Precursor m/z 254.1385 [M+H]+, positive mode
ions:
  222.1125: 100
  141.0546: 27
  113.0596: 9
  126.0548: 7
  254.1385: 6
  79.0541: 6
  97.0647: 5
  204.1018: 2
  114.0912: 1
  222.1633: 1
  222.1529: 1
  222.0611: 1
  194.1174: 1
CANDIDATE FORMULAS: C11H21F2NOS (+0.1 ppm), C13H19NO4 (-0.7 ppm), C8H20ClN5O2 (+2.7 ppm), C14H20FNS (+4.6 ppm); 5 CHNOPSFCl formulas within 5 ppm
FORMULA: C13H19NO4
FRAGMENTS: 222.1125 C12H16NO3+, 141.0546 C7H9O3+, 126.0548 C6H8NO2+, 113.0596 C6H9O2+, 97.0647 C6H9O+, 79.0541 C6H7+
SMILES: COC(=O)C1CCC1C(=O)NC1CC2CCC1O2
NAME: methyl 2-({7-oxabicyclo[2.2.1]heptan-2-yl}carbamoyl)cyclobutane-1-carboxylate
INSTRUMENT: Orbitrap ID-X
COLLISION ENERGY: 20% (normalized)
